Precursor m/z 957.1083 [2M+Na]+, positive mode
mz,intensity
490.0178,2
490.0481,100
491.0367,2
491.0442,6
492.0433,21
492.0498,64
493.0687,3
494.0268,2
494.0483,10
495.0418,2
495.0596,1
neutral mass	467.0586
formula	C19H19Cl2N5O3S
instrument	Bruker timsTOF Pro 2
collision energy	40 eV
ccs	285.3
